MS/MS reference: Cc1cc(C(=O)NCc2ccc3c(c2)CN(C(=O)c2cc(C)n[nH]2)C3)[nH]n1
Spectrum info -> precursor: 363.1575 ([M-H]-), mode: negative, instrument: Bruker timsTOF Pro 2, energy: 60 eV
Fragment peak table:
Dominant | 81.047 [C4H5N2-]	130.066 [C9H8N-]
Intermediate | 65.016 [C3HN2-]	106.040 [C5H4N3-]	116.049 [C8H6N-]	124.052 [C5H6N3O-]	128.050 [C9H6N-]	171.057 [C10H7N2O-]
Minor | 117.034 [C8H5O-]	200.081 [C11H10N3O-]
